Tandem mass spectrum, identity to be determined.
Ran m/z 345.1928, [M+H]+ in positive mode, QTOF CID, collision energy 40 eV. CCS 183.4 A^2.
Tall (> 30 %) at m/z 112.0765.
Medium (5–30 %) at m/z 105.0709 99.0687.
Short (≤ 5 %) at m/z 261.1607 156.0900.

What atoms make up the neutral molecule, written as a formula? C18H24N4O3
Give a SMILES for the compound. Cc1noc(C2C(C)OCCN2CC(=O)NCc2ccccc2C)n1
